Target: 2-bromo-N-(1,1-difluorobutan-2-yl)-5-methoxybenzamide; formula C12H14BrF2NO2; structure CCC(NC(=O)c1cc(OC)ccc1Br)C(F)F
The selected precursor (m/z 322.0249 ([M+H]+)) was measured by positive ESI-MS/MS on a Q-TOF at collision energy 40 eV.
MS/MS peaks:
78.048|8
135.045|6 (C8H7O2+)
154.950|16
169.937|18
171.953|13
184.960|45
212.956|100 (C8H6BrO2+)
